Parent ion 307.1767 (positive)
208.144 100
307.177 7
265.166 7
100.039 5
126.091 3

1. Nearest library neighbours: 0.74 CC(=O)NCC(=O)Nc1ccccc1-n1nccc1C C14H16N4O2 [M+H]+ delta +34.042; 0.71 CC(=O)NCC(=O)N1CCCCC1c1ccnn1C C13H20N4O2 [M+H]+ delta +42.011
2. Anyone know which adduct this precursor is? [M+H]+
3. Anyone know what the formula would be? C15H22N4O3
4. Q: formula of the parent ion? C15H23N4O3+
5. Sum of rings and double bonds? 7
6. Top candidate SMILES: CC(=O)NCC(=O)N1CCCC(Cc2nc(C3CC3)no2)C1
7. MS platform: Orbitrap ID-X
8. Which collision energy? NCE 20
